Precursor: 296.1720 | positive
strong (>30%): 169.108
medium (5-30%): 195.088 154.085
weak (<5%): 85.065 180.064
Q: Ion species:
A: [M+H]+
Q: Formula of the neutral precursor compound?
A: C13H21N5O3
Q: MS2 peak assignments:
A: 195.088 C8H11N4O2+, 169.108 C7H13N4O+, 154.085 C6H10N4O+
Q: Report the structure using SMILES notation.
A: COc1ncnc(N(C)C)c1NC(=O)NC1(C)CCOC1
Q: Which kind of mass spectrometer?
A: Orbitrap ID-X
Q: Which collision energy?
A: NCE 30%
